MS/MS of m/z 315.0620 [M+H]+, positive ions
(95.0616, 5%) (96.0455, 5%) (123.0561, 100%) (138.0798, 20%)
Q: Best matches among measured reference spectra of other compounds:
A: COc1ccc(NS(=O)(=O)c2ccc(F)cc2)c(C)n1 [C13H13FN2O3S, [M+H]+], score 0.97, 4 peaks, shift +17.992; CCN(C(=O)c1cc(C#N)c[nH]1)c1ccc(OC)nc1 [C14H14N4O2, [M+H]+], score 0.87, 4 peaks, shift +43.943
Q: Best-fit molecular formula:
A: C13H12F2N2O3S
Q: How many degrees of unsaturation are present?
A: 8
Q: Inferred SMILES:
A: COc1ccc(NS(=O)(=O)c2cccc(F)c2F)c(C)n1
Q: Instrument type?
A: Bruker timsTOF Pro 2
Q: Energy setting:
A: 40 eV
